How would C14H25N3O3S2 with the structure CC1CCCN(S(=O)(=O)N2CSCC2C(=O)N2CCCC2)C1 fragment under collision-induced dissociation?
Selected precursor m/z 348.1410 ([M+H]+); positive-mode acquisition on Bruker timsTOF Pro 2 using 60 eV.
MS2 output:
dominant (above 30% of base peak): 72.081 [C4H10N+]	84.081 [C5H10N+]	86.006 [C3H4NS+]	88.022 [C3H6NS+]	96.081 [C6H10N+]	98.060 [C5H8NO+]	98.097 [C6H12N+]	102.038 [C4H8NS+]	139.087 [C7H11N2O+]	185.075 [C8H13N2OS+]. intermediate (5-30%): 70.066 [C4H8N+]	80.050 [C5H6N+]	82.066 [C5H8N+]	100.022 [C4H6NS+]	110.061 [C6H8NO+]	123.092 [C7H11N2+].
Ion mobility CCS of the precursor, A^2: 172.7
